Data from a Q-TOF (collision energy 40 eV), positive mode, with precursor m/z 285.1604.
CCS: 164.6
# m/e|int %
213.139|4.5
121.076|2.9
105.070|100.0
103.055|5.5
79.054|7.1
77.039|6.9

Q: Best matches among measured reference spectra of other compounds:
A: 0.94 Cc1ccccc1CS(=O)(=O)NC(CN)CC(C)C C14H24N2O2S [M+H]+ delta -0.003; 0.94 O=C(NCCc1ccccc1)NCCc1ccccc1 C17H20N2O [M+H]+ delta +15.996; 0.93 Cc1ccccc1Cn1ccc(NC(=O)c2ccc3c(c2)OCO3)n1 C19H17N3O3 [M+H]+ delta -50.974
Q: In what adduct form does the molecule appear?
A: [M+H]+
Q: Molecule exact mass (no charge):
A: 284.1525
Q: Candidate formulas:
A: C12H23F3N2S (-1.0 ppm), C9H22ClFN6O (+1.3 ppm), C17H20N2O2 (+2.3 ppm), C7H21FN8OS (-4.2 ppm), C9H24N4O4S (+4.6 ppm); 23 CHNOPSFCl formulas within 10 ppm
Q: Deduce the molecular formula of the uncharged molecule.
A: C17H20N2O2
Q: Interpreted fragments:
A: 213.139 C14H17N2+, 105.070 C8H9+, 103.055 C8H7+, 79.054 C6H7+, 77.039 C6H5+
Q: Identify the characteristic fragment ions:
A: 77.039 = phenyl
Q: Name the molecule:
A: 2-hydroxy-N-(2-{[(2-methylphenyl)methyl]amino}phenyl)propanamide
Q: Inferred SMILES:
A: Cc1ccccc1CNc1ccccc1NC(=O)C(C)O
